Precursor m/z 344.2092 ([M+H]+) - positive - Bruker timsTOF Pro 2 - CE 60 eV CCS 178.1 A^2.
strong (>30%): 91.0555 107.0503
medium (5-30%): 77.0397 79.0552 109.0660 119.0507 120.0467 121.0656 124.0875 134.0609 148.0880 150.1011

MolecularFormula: C18H25N5O2
What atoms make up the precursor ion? C18H26N5O2+
Going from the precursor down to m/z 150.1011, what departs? C10H14N2O2
RDBE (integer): 9
Enter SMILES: n12c(CC)nnc1CCC(NCc1ccccc1OCC(=O)NC)C2
